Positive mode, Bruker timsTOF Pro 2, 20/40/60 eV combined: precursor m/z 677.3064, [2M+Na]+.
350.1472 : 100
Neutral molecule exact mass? 327.1583
Which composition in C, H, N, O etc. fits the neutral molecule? C18H21N3O3
Best-matching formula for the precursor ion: C36H42N6NaO6+
For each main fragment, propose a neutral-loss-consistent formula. 350.1472 C18H21N3NaO3+
